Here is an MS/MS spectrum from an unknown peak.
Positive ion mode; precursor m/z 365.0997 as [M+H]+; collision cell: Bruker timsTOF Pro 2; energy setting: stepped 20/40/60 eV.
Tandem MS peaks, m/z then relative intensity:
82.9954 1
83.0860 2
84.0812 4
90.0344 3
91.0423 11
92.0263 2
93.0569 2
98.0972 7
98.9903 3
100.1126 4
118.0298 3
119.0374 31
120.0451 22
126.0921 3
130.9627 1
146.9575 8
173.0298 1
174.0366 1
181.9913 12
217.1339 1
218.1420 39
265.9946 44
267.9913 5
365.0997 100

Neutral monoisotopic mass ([M+H]+): 365.0997 - 1.0073 = 364.0924 Da
Exam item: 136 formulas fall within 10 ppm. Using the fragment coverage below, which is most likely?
C14H21FN2O4S2 -0.7 ppm, 76%
C10H18ClN8O3P -1.0 ppm, 85%
C17H20N2O3S2 +2.4 ppm, 97%
C9H22ClN4O7P +2.6 ppm, 75%
Peak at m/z 82.9954: consistent with C4H3S+ from C17H20N2O3S2, impossible for C10H18ClN8O3P.
Top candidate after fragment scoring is C17H20N2O3S2 at +2.4 ppm with RDBE 9.
Here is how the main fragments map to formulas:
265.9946 C11H8NO3S2+, loss of C6H13N
218.1420 C13H18N2O+, loss of C4H3O2S2
181.9913 C7H4NO3S+, loss of C10H17NS
120.0451 C7H6NO+, loss of C10H15NO2S2
119.0374 C7H5NO+, loss of C10H16NO2S2
Putative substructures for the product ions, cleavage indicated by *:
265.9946 *C(=O)c1ccc(NS(=O)(=O)c2cccs2)cc1
218.1420 *Nc1ccc(C(=O)N2CCCC(C)C2)cc1
181.9913 *C(=O)c1ccc(NS(*)(=O)=O)cc1
120.0451 *Nc1ccc(C(*)=O)cc1
So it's CC1CCCN(C(=O)c2ccc(NS(=O)(=O)c3cccs3)cc2)C1, which fits C17H20N2O3S2.
